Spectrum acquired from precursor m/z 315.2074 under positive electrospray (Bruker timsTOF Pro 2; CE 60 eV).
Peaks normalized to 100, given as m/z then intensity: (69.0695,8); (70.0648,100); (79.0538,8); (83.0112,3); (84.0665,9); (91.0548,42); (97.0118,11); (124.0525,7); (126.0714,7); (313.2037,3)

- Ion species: [M+H-CH3OH]+
- What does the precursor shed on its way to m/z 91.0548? C12H20N2O2
- Molecular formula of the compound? C20H30N2O3
- Substructure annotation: amide, methoxy, benzene ring, pyrrolidine
- Resolved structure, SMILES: c1ccccc1CC(=O)N1CCCC1C(=O)NCC(OC)C(C)(C)C
